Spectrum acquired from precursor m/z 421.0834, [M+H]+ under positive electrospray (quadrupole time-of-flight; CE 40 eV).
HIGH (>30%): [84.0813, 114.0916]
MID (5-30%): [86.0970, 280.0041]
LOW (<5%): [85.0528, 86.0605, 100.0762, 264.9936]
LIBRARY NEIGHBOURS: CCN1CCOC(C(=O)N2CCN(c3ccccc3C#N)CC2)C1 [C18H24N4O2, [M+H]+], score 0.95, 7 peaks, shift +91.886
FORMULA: C19H18Cl2N4O3
FRAGMENTS: 114.0916 C6H12NO+, 86.0970 C5H12N+, 84.0813 C5H10N+
SMILES: CCN1CCOC(c2nc(-c3ccc(Oc4cccc(Cl)c4Cl)nc3)no2)C1
